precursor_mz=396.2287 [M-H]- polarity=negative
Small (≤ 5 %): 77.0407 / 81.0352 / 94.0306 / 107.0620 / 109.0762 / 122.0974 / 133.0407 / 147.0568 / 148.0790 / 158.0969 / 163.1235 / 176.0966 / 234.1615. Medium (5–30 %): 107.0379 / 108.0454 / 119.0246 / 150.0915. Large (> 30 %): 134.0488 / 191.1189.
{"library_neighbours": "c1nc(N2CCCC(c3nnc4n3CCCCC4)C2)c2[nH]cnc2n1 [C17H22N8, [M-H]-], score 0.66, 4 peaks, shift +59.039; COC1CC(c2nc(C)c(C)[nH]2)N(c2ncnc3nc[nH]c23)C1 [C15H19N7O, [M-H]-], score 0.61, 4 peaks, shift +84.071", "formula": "C23H31N3O3", "smiles": "Cc1nn(CC(C)C)c(C)c1CC(=O)N1CCC(C(=O)O)(c2ccccc2)CC1", "instrument": "Bruker timsTOF Pro 2", "collision_energy": "60 eV", "ccs": "202.5"}
